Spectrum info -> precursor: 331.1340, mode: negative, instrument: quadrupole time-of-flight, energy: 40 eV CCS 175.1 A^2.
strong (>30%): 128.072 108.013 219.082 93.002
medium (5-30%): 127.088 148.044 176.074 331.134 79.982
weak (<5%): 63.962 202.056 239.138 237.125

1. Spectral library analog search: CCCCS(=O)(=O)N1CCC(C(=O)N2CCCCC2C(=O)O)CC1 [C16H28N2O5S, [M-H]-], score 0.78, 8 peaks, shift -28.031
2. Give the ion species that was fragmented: [M-H]-
3. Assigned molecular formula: C14H24N2O5S
4. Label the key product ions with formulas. 219.082 C8H15N2O3S-, 176.074 C7H14NO2S-, 148.044 C5H10NO2S-, 128.072 C6H10NO2-, 127.088 C6H11N2O-, 108.013 C2H6NO2S-, 93.002 C2H5O2S-, 79.982 H2NO2S-
5. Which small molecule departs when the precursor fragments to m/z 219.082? C6H8O2
6. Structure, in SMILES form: C1CCC(NC(=O)C2CCN(S(=O)(=O)CC)CC2)C1C(=O)O
